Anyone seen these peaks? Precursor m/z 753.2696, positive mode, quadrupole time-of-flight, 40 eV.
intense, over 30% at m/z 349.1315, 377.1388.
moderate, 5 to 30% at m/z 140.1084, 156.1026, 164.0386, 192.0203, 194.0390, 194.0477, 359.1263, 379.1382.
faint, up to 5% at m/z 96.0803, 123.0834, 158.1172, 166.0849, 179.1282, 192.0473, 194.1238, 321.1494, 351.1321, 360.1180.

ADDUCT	[2M+H]+
FORMULA	C18H21ClN4O3
SMILES	Cc1c(C(=O)N2CCCC(CCC(=O)O)C2)nnn1-c1ccccc1Cl
